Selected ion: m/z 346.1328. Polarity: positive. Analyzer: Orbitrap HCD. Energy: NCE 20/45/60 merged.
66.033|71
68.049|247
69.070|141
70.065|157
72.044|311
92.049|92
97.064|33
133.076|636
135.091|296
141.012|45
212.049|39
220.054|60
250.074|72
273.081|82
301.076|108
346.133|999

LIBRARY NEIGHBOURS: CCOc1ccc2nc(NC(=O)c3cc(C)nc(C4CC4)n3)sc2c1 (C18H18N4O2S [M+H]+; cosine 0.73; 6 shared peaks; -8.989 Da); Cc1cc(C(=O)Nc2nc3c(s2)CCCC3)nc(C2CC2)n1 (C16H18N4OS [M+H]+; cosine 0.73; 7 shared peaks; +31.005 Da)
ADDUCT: [M+H]+
NEUTRAL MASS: 345.1259
FORMULA: C16H19N5O2S
PRECURSOR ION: C16H20N5O2S+
FRAGMENTS: 135.091 C8H11N2+; 133.076 C8H9N2+; 72.044 C3H6NO+
SMILES: c1(C)cc(C(=O)Nc2nc(C)c(C(=O)N(C)C)s2)nc(C2CC2)n1
